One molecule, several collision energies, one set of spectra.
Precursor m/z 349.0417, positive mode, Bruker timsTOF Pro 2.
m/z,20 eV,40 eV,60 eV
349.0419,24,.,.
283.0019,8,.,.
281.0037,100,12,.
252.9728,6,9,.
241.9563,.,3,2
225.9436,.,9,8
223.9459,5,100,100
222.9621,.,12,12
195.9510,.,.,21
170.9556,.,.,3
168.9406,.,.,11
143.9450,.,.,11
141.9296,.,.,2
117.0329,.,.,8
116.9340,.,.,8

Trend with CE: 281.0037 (C10H10BrN4O+) dominant early, 223.9459 (C7H3BrN3O+) dominant late.
{"adduct": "[M+H]+", "fragments": "281.0037 C10H10BrN4O+, 223.9459 C7H3BrN3O+, 222.9621 C7H4BrN4+, 195.9510 C6H3BrN3+", "formula": "C13H13BrN6O", "smiles": "O=C(NCCCn1ccnc1)c1cc2ncc(Br)cn2n1"}
